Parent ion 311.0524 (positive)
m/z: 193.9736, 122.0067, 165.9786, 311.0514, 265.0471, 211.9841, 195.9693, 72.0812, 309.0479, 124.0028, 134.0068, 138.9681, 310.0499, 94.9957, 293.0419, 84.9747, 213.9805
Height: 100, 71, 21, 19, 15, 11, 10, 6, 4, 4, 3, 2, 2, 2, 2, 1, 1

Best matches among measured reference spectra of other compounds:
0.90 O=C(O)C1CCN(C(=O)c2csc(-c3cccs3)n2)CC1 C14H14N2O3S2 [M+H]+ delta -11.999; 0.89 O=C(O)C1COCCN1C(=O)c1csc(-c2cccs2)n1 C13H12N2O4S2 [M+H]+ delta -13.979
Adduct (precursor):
[M+H]+
Candidate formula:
C13H14N2O3S2
Formula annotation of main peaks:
265.0471 C12H13N2OS2+, 193.9736 C8H4NOS2+, 165.9786 C7H4NS2+, 72.0812 C4H10N+
Deduced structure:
c1(C(=O)N(CCC)CC(=O)O)csc(-c2cccs2)n1
Instrument:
Bruker timsTOF Pro 2
Collision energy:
stepped 20/40/60 eV
Collision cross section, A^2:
168.4
